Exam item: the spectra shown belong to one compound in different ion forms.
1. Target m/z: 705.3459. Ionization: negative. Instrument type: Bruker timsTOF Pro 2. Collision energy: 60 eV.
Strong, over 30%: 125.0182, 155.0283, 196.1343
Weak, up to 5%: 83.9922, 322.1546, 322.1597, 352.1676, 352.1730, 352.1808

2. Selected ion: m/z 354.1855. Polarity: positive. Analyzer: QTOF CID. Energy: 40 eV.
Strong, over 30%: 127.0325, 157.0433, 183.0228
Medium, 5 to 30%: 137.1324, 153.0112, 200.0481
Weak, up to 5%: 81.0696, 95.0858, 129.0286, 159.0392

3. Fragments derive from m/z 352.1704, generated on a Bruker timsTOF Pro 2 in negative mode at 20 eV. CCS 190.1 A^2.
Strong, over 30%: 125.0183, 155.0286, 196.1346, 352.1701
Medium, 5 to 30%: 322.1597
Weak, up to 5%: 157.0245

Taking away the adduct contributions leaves 353.1766 from 705.3459 as [2M-H]-; 353.1782 from 354.1855 as [M+H]+; 353.1777 from 352.1704 as [M-H]-.
1. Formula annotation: C17H27N3O3S
2. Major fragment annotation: from the [2M-H]- precursor, 322.1597 C16H24N3O2S-; 196.1343 C11H18NO2-; 155.0283 C6H7N2OS-; 125.0182 C5H5N2S-; 83.9922 C3H2NS-
3. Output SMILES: CC1CC(C)(C)CC(CO)(NC(=O)Nc2nc3c(s2)COCC3)C1
